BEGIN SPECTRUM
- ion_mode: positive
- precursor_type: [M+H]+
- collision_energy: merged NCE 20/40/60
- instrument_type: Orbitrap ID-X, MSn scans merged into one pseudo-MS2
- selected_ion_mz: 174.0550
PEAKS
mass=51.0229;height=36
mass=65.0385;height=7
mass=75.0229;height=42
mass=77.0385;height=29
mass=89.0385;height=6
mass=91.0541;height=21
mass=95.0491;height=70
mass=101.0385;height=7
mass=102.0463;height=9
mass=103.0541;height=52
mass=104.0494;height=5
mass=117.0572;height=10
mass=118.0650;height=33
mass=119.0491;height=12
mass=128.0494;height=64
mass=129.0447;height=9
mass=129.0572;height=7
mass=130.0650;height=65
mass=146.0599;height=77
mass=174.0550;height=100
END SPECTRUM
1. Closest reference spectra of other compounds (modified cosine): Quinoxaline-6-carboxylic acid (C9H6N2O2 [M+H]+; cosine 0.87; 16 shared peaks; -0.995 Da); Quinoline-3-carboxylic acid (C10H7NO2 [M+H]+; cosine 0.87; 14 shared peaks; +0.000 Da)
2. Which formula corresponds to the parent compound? C10H7NO2
3. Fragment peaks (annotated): 146.0599 C9H8NO+; 130.0650 C9H8N+; 129.0572 C9H7N+; 128.0494 C9H6N+; 77.0385 C6H5+
4. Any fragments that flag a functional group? 77.0385 = phenyl
5. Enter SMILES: O=C(O)c1ccnc2ccccc12
6. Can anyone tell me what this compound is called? Quinoline-4-carboxylic acid
